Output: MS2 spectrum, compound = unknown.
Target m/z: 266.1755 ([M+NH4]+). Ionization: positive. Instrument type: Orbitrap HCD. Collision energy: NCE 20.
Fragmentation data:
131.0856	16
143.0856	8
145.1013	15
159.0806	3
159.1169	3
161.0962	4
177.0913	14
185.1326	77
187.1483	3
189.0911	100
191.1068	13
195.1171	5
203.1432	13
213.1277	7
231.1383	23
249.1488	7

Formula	C15H20O3
Class	Lipids and lipid-like molecules > Prenol lipids > Terpene lactones
Smiles	C123OC(=O)C(=C)C1CCC(C)C2CCC1(C)OC13
Name	Arteannuin B
Main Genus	Artemisia
